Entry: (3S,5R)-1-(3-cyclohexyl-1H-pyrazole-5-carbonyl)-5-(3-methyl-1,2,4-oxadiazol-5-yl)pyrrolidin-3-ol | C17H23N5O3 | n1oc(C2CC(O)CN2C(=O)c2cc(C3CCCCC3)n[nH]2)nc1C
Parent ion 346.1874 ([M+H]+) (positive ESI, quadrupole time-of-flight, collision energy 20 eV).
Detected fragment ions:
strong (>30%): 177.103 [C10H13N2O+] 262.156 [C14H20N3O2+] 346.188 [C17H24N5O3+]
medium (5-30%): 195.114
Ion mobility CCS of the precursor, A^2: 186.2
